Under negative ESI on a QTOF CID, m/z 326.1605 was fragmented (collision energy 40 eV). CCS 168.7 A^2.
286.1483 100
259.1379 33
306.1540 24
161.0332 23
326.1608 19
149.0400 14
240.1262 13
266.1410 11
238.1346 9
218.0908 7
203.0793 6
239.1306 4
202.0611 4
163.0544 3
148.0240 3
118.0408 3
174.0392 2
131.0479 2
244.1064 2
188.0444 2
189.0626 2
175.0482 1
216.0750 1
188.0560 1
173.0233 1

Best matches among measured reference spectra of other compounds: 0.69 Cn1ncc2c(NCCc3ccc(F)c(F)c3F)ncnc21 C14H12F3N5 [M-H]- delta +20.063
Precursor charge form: [M-H]-
Identify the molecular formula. C15H20F3N5
Assign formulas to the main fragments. 306.1540 C15H18F2N5-, 286.1483 C15H17FN5-, 161.0332 C6H4F3N2-
What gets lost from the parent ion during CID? FH (hydrogen fluoride) to 306.1540
Functional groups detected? tertiary amine, piperidine, pyrazole, trifluoromethyl
Q: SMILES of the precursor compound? FC(F)(F)c1cc(C2CCCN(CCCc3cn[nH]c3)C2)n[nH]1
